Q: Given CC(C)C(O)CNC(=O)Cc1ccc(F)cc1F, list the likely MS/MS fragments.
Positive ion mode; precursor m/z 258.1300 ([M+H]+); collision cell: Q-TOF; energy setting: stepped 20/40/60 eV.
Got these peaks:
S [over 30%]: 127.036 [C7H5F2+]
M [5 to 30%]: 86.097 [C5H12N+] 101.020 172.057 [C8H8F2NO+] 184.058 [C9H8F2NO+] 240.120 [C13H16F2NO+]
W [up to 5%]: 107.030 258.131 [C13H18F2NO2+]
